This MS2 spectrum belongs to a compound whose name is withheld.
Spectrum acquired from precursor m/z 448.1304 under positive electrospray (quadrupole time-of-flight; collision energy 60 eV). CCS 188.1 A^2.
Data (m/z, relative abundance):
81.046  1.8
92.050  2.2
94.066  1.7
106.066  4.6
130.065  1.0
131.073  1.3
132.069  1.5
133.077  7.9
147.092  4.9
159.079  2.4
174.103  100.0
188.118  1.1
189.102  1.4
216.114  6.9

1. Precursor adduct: [M+H]+
2. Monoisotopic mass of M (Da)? 447.1229
3. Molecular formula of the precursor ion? C21H24Cl2N5O2+
4. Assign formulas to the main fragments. 216.114 C12H14N3O+; 174.103 C10H12N3+
5. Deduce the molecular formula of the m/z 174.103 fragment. C10H12N3+
6. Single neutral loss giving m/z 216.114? C9H10Cl2N2O
7. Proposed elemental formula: C21H23Cl2N5O2
8. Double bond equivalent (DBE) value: 12
9. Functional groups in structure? amide; benzene ring; pyrazole; pyrimidine; aryl chloride
10. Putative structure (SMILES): Cc1cc2nc(C)c(CCC(=O)N(C)CC(=O)Nc3c(Cl)cccc3Cl)c(C)n2n1
